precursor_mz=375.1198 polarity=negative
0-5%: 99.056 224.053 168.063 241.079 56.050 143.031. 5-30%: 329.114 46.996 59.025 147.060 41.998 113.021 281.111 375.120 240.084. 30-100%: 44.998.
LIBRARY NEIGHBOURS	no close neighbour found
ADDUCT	[M+HCOO]-
FORMULA	C15H20F2N2O2S
PRECURSOR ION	C16H21F2N2O4S-
NEUTRAL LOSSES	CH2O2 (formic acid from the adduct) to 329.114
SMILES	CSCC(C)NC(=O)NC1CCOC1c1ccc(F)c(F)c1
INSTRUMENT	Orbitrap ID-X, MSn scans merged into one pseudo-MS2
COLLISION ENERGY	merged NCE 15/20/40/60
